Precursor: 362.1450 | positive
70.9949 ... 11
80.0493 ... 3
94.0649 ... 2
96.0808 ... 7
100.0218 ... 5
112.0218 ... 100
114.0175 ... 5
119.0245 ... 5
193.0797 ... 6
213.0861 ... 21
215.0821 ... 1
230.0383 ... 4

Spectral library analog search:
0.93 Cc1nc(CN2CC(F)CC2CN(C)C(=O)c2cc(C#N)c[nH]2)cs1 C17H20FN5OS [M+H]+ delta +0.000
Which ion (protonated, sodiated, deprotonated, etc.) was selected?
[M+H]+
Elemental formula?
C17H20FN5OS
Double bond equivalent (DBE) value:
10
SMILES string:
Cc1nc(CN2CC(F)CC2CN(C)C(=O)c2c[nH]c(C#N)c2)cs1
Instrument:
Bruker timsTOF Pro 2
CE:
40 eV
Collision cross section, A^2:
186.7
